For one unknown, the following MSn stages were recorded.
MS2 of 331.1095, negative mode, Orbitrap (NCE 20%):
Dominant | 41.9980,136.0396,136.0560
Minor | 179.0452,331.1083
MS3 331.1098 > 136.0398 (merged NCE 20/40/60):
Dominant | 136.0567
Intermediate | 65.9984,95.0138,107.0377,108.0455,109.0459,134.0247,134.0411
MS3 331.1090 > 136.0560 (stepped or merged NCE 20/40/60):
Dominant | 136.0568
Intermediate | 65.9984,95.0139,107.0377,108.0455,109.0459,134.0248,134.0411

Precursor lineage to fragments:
C17H16FN2O4- -(C10H10FNO2)-> C7H6NO2-
C17H16FN2O4- -(C9H9NO4)-> C8H7FN-
- Which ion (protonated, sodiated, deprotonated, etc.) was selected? [M-H]-
- Elemental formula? C17H17FN2O4
- SMILES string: c12cc(NC(=O)NCC(OC)c3cccc(F)c3)ccc1OCO2
